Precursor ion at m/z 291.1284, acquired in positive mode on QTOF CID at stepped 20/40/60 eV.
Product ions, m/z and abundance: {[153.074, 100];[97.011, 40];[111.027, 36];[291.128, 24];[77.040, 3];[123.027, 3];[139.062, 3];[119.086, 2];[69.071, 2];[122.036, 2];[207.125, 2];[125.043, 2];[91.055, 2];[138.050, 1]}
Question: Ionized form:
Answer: [M+H]+
Question: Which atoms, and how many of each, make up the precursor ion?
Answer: C14H19N4OS+
Question: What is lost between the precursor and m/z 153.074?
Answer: C5H6N4O
Question: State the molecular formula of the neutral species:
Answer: C14H18N4OS
Question: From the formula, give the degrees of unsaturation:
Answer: 8
Question: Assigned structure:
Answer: C(C)(C)(C)C(NC(=O)c1cncnc1N)c1cccs1
